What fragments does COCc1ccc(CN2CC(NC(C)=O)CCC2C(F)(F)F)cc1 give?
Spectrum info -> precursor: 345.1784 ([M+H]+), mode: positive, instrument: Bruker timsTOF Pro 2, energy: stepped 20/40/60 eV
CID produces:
- Dominant [over 30%]: 135.0810
- Intermediate [5 to 30%]: 77.0385 79.0543 91.0546 103.0546 105.0703 119.0496 313.1527 345.1790
- Minor [up to 5%]: 254.1155
